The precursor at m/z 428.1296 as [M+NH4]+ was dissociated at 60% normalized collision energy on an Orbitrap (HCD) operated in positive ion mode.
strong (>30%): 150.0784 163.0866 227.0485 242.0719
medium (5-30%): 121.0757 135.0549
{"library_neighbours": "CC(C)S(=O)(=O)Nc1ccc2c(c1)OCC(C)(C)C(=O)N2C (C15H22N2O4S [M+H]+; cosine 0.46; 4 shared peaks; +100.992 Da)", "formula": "C18H22N2O5S2", "fragments": "227.0485 C9H11N2O3S+; 163.0866 C9H11N2O+; 150.0784 C8H10N2O+; 135.0549 C7H7N2O+; 121.0757 C7H9N2+", "groups": "methoxy, aniline nitrogen, sulfonamide, benzene ring", "smiles": "COc1ccc(N2CCCS2(=O)=O)cc1NS(=O)(=O)c1ccc(C)cc1C"}
